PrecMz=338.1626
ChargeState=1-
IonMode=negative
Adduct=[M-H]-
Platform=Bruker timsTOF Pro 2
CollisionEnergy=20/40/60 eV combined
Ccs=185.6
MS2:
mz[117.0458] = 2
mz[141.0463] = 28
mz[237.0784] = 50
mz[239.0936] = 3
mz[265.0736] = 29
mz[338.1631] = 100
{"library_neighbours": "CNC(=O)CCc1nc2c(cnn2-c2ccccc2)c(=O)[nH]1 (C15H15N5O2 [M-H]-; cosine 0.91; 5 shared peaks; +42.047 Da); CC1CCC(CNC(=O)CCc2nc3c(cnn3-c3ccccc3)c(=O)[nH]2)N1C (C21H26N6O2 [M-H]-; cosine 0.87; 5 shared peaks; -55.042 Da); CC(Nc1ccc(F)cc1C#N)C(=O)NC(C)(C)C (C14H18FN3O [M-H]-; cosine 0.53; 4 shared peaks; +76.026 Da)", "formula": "C18H21N5O2", "fragments": "265.0736 C14H9N4O2-, 237.0784 C13H9N4O-", "groups": "amide, benzene ring, pyrazole, pyrimidine", "smiles": "CC(C)CNC(=O)CCc1nc2c(cnn2-c2ccccc2)c(=O)[nH]1"}
